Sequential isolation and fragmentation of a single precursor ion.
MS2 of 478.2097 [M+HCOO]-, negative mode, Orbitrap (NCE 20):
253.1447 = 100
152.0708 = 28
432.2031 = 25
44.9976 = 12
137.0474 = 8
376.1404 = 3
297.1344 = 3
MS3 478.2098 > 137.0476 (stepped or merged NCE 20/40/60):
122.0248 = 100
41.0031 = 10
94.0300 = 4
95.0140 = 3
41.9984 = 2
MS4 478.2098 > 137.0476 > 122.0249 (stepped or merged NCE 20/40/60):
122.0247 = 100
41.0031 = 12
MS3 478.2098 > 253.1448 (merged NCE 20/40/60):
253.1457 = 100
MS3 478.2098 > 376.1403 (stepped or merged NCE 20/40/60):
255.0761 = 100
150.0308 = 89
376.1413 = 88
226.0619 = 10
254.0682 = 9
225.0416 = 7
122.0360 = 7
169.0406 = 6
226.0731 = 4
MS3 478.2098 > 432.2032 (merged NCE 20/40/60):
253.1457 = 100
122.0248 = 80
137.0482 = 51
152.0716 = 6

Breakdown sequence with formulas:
C25H28N5O5- -(C5H10O2)-> C20H18N5O3-
C25H28N5O5- -(CH2O2)-> C24H26N5O3-
Molecular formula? C24H27N5O3. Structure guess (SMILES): COc1ccc(NC(=O)Nc2cccc(-c3ccc(N4CCCCC4)nn3)c2)c(OC)c1. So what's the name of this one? 3-(2,4-DIMETHOXYPHENYL)-1-{3-[6-(PIPERIDIN-1-YL)PYRIDAZIN-3-YL]PHENYL}UREA.
